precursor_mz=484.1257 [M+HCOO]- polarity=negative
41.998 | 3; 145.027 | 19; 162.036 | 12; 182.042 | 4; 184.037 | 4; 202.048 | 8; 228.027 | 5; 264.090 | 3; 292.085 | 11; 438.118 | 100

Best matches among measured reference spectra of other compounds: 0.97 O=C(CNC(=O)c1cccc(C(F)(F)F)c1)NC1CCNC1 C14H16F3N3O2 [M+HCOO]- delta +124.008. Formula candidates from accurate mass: C21H21ClF3N3O2 (+0.1 ppm), C19H17F4N5O3 (+1.7 ppm), C11H21F4N7O5S (+3.2 ppm), C14H18ClF4N9O (+3.6 ppm); 117 CHNOPSFCl formulas within 5 ppm. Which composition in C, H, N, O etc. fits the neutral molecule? C21H21ClF3N3O2. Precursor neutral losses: CH2O2 (formic acid from the adduct) to 438.118. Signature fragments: 41.998 = cyanate. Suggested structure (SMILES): O=C(CNC(=O)c1cccc(C(F)(F)F)c1)NC1CCN(Cc2ccc(Cl)cc2)C1. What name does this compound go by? CCR2 antagonist 4. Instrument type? Orbitrap ID-X, MSn scans merged into one pseudo-MS2. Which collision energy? merged NCE 15/20/40/60.
